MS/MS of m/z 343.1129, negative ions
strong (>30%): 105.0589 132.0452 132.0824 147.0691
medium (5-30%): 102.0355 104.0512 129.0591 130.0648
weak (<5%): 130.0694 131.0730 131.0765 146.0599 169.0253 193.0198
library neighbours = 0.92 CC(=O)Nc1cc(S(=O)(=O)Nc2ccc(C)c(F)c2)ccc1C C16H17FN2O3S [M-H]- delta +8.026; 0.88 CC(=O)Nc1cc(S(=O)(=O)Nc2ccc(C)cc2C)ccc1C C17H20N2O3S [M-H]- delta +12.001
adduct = [M-H]-
formula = C18H20N2O3S
groups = amide, aniline nitrogen, sulfonamide, benzene ring
smiles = CC(=O)Nc1cc(S(=O)(=O)Nc2ccc3c(c2)CCC3)ccc1C
name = N-{5-[(2,3-dihydro-1H-inden-5-yl)sulfamoyl]-2-methylphenyl}acetamide
instrument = Bruker timsTOF Pro 2
collision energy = 60 eV
ccs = 183.1
